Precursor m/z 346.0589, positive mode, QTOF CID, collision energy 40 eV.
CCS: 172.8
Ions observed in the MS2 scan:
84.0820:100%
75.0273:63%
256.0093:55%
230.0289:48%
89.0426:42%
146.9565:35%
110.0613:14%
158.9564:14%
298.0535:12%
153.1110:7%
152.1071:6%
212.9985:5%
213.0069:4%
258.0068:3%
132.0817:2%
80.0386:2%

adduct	[M+H]+
formula	C13H20BrN3OS
smiles	CSC(C)CC(=O)N1CCC(n2cc(Br)cn2)CC1
name	1-[4-(4-bromo-1H-pyrazol-1-yl)piperidin-1-yl]-3-(methylsulfanyl)butan-1-one
